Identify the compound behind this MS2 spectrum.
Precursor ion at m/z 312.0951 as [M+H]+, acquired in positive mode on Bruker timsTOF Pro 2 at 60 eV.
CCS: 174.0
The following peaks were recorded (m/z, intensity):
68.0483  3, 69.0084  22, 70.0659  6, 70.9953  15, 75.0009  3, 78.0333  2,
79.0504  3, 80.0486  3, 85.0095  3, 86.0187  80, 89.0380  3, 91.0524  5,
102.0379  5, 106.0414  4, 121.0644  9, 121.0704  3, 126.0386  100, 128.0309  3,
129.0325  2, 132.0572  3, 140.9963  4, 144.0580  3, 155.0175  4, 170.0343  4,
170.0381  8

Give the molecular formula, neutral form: C12H17N5OS2
Proposed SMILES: CCCc1nnc(NC(=O)NCc2nc(C)c(C)s2)s1
